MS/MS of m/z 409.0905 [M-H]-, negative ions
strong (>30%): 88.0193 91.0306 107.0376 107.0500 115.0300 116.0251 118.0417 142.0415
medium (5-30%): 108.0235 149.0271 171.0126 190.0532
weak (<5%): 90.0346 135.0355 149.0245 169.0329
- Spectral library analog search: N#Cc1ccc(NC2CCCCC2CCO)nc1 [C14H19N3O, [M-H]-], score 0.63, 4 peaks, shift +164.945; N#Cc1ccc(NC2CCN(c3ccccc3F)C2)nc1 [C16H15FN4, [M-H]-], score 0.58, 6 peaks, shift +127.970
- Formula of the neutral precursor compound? C16H16F2N6O3S
- Fragment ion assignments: 190.0532 C8H5FN5-; 149.0271 C6H2FN4-; 107.0500 C7H7O-
- IHD? 11
- Give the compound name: N-[3-(difluoromethyl)-[1,2,4]triazolo[4,3-b]pyridazin-6-yl]-1-(4-methoxybenzenesulfonyl)azetidin-3-amine
- Candidate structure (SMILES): COc1ccc(S(=O)(=O)N2CC(Nc3ccc4nnc(C(F)F)n4n3)C2)cc1
- Instrument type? Bruker timsTOF Pro 2
- CE: 60 eV
- CCS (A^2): 188.2
